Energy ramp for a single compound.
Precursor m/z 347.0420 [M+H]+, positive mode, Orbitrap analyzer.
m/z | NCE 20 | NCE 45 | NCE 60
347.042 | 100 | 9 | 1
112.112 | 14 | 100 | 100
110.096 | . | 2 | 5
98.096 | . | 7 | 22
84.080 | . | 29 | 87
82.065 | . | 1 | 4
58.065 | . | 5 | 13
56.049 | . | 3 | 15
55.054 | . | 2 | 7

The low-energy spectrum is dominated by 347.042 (C13H20BrN2O2S+), the high-energy spectrum by 112.112 (C7H14N+).
- What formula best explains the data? C13H19BrN2O2S
- SMILES: CCN1CCCC1CNS(=O)(=O)c1ccc(Br)cc1
- Name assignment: 4-bromo-N-[(1-ethyl-2-pyrrolidinyl)methyl]benzenesulfonamide
